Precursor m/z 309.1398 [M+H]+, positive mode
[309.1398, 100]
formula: C19H17FN2O
instrument: Orbitrap ID-X
collision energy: 20% (normalized)
